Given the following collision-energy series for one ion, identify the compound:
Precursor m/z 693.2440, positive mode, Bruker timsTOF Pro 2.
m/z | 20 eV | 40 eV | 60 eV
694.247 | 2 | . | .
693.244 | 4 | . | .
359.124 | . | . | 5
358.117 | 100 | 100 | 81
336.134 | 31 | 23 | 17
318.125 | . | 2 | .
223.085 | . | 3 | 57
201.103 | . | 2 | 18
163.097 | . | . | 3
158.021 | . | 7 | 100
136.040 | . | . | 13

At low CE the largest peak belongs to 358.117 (C19H17N3NaO3+); by high CE, 158.021 (C7H5NNaO2+) is largest.
Adduct	[2M+Na]+
Formula	C19H17N3O3
Smiles	Cc1ccc(C(=O)Nc2cccn(Cc3ccccc3)c2=O)c(=O)[nH]1
